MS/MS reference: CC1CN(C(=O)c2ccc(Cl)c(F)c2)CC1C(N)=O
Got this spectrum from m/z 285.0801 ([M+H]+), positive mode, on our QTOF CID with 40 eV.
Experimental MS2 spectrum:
108.985 2 C6H2Cl+ | 128.991 34 C6H3ClF+ | 156.987 100
CCS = 161.1
